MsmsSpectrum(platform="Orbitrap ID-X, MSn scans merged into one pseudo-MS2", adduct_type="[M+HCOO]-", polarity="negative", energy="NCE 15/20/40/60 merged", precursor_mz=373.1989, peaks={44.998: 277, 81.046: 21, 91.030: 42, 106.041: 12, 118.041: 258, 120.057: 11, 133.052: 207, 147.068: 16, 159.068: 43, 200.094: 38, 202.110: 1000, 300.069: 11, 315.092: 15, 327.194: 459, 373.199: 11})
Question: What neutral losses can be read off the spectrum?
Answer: CH2O2 (formic acid from the adduct) to 327.194
Question: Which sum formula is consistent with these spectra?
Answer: C17H24N6O
Question: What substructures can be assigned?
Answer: urea, pyrrolidine, imidazole
Question: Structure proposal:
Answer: CC1CCCC1NC(=O)N1CCC(Nc2ccc3nccn3n2)C1
